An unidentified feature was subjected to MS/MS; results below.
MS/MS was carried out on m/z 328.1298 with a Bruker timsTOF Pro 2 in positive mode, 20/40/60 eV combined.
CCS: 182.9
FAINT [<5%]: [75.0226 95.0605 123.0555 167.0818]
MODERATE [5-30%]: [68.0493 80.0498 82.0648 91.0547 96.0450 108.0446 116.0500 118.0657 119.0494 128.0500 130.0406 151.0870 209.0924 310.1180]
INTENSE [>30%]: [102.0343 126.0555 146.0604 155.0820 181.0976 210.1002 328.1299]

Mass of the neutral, [M+H]+ basis: 328.1298 - 1.0073 = 327.1225 Da
50 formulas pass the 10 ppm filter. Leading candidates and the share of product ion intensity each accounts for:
C10H17N9O2S -0.2 ppm, 100%
C17H17N3O4 +1.9 ppm, 100%
C12H18ClN7O2 +4.5 ppm, 100%
C11H18N7O3P +5.0 ppm, 100%
Tie-break: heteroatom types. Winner C17H17N3O4 (+1.9 ppm, RDBE 11); runner-up C10H17N9O2S needs more element kinds.
Assigned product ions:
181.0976 C9H13N2O2+, loss of C8H5NO2
155.0820 C7H11N2O2+, loss of C10H7NO2
146.0604 C9H8NO+, loss of C8H10N2O3
126.0555 C6H8NO2+, loss of C11H10N2O2
102.0343 C7H4N+, loss of C10H14N2O4
Hence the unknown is CC(Oc1ccc(C#N)cc1)C(=O)N1CC(c2cc(CO)on2)C1, corresponding to C17H17N3O4.
